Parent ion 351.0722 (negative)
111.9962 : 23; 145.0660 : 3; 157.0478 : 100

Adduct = [M-H]-
Formula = C17H15ClF2N2O2
Smiles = O=C(NC1CCCc2cc(OC(F)F)ccc21)c1ccncc1Cl
Instrument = Bruker timsTOF Pro 2
Collision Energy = 40 eV
Ccs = 180.4
